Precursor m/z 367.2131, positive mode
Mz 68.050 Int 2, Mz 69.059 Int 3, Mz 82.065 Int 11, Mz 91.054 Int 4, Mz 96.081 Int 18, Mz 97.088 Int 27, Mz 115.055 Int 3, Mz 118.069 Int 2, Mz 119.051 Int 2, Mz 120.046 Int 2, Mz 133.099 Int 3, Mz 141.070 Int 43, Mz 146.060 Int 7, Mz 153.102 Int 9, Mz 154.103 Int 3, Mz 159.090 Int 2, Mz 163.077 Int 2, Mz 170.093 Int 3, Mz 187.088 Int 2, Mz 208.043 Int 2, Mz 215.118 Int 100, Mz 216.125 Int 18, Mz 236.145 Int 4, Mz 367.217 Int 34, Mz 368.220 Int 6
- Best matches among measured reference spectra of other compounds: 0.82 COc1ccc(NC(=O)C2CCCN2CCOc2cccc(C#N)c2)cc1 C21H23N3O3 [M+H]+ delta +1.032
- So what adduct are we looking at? [M+H]+
- Which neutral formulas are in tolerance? C21H26N4O2 (+0.7 ppm), C16H29F3N4S (-1.9 ppm), C16H32FN2O4P (-7.0 ppm), C14H31N4O5P (+7.1 ppm), C18H27F5N2 (-9.9 ppm); 40 CHNOPSFCl formulas within 10 ppm
- Chemical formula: C21H26N4O2
- Peak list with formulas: 215.118 C13H15N2O+, 97.088 C6H11N+, 96.081 C6H10N+
- Resolved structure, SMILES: CN(C)Cc1cc(OC2CCN(CCOc3ccccc3C#N)C2)ccn1
- MS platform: Bruker timsTOF Pro 2
- Energy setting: stepped 20/40/60 eV
- Collision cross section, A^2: 189.6
